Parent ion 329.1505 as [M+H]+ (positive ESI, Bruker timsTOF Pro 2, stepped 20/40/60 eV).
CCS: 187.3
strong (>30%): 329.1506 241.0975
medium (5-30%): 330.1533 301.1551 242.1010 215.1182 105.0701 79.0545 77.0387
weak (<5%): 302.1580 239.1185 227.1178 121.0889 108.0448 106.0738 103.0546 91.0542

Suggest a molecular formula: C18H20N2O4
Major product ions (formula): 301.1551 C17H21N2O3+; 241.0975 C14H13N2O2+; 239.1185 C15H15N2O+; 215.1182 C13H15N2O+; 105.0701 C8H9+; 103.0546 C8H7+; 79.0545 C6H7+; 77.0387 C6H5+
Structure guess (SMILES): N(C(=O)C1COCCO1)c1ccc(Oc2ccc(C)c(C)c2)nc1
